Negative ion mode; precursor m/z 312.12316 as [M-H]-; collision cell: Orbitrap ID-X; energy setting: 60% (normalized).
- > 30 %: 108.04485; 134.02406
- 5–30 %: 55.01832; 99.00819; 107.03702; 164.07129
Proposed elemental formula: C18H19NO4
Best-matching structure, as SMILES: COc1cccc(NC(=O)C2C(C(=O)O)C3C=CC2C32CC2)c1
Name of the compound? 3-[(3-methoxyphenyl)carbamoyl]spiro[bicyclo[2.2.1]heptane-7,1'-cyclopropane]-5-ene-2-carboxylic acid
